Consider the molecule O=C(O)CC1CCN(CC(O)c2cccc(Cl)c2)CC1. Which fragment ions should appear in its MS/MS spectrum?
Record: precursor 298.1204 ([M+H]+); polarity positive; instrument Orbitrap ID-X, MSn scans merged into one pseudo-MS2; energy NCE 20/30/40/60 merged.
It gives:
#1 67.0540/5 = C5H7+
#2 79.0540/5 = C6H7+
#3 81.0697/9 = C6H9+
#4 85.0646/6 = C5H9O+
#5 103.0541/14 = C8H7+
#6 130.0649/4 = C9H8N+
#7 131.0727/5 = C9H9N+
#8 139.0307/16 = C8H8Cl+
#9 168.0574/8 = C9H11ClN+
#10 220.0888/4 = C13H15ClN+
#11 280.1099/100 = C15H19ClNO2+
#12 298.1205/20 = C15H21ClNO3+
